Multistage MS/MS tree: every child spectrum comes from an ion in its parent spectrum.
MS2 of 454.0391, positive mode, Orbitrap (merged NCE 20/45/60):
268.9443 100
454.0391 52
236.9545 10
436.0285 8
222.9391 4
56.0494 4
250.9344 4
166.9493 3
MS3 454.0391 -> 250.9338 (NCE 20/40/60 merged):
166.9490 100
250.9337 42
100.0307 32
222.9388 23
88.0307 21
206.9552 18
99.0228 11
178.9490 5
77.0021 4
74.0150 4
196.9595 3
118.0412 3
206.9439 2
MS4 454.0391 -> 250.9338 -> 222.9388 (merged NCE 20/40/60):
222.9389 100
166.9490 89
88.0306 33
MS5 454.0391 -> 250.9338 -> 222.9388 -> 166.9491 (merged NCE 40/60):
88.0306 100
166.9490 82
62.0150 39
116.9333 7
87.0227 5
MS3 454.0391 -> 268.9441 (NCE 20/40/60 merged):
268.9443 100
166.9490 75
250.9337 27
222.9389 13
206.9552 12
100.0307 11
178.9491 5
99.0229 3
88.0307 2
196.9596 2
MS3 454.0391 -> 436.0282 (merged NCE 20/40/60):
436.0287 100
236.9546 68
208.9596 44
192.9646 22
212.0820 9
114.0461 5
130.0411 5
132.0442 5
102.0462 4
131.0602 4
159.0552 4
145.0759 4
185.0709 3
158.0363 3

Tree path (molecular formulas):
C21H17BrN3O4+ -(C11H13N3O)-> C10H4BrO3+ -(CO)-> C9H4BrO2+ -(C2O2)-> C7H4Br+
C21H17BrN3O4+ -(H2O)-> C21H15BrN3O3+
adduct	[M+H]+
formula	C21H16BrN3O4
smiles	Cc1c(NC(=O)c2cc3cc(Br)ccc3oc2=O)c(=O)n(-c2ccccc2)n1C
name	6-bromo-N-(1,5-dimethyl-3-oxo-2-phenyl-2,3-dihydro-1H-pyrazol-4-yl)-2-oxo-2H-chromene-3-carboxamide
